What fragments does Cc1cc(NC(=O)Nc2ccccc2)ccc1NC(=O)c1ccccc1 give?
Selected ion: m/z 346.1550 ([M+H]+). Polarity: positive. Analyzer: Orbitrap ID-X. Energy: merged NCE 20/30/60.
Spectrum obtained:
intense at m/z 94.065 [C6H8N+] 105.033 [C7H5O+] 253.097 [C15H13N2O2+] 346.154 [C21H20N3O2+].
moderate at m/z 95.049 106.065 [C7H8N+] 121.076 [C7H9N2+] 147.055 [C8H7N2O+] 227.118 [C14H15N2O+].
faint at m/z 77.038 [C6H5+] 161.071 [C9H9N2O+] 225.102 [C14H13N2O+].
